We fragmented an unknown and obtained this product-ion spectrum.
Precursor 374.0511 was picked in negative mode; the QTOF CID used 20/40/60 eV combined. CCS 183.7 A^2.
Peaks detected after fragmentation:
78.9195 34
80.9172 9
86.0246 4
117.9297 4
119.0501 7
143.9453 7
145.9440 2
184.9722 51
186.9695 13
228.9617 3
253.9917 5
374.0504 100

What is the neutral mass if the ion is [M-H]-? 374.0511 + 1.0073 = 375.0584 Da.
Allowing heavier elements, C17H18BrN3O2 fits at +0.4 ppm (RDBE 10).
Product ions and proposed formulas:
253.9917 C9H9BrN3O-, loss of C8H8O
184.9722 C6H6BrN2-, loss of C11H11NO2
119.0501 C8H7O-, loss of C9H10BrN3O
86.0246 C3H4NO2-, loss of C14H13BrN2
78.9195 Br-, loss of C17H17N3O2; bromide
So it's c1(Br)c(C2CC2)n[nH]c1C(=O)N1CCOC(c2ccccc2)C1, which fits C17H18BrN3O2.
